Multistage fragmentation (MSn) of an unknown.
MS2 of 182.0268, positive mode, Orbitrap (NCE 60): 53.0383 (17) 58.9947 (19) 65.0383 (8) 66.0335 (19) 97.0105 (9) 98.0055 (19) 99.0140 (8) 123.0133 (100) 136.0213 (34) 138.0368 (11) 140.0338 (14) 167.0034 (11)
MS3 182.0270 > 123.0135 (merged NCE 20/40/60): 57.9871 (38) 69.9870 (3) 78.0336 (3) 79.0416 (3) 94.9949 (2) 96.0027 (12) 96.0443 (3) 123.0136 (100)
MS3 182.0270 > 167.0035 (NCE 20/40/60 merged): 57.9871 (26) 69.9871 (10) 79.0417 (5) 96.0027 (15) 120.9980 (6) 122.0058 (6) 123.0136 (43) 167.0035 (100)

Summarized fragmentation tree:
C8H8NO2S+ -(C2H3O2)-> C6H5NS+
C8H8NO2S+ -(CH3)-> C7H5NO2S+
Fragmented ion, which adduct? [M+H-H2O]+. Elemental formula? C8H9NO3S. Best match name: 2-(oxolan-2-yl)-1,3-thiazole-5-carboxylic acid. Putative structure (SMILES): O=C(O)c1cnc(C2CCCO2)s1.
